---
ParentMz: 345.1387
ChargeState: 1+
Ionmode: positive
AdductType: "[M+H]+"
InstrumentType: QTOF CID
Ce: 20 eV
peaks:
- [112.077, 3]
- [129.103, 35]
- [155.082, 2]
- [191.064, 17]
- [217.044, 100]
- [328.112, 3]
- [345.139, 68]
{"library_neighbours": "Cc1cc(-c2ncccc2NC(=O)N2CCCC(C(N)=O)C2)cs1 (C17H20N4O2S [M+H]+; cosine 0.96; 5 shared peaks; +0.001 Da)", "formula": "C17H20N4O2S", "fragments": "217.044 C11H9N2OS+, 191.064 C10H11N2S+, 129.103 C6H13N2O+", "smiles": "Cc1ccc(-c2ncccc2NC(=O)N2CCCC(C(N)=O)C2)s1"}
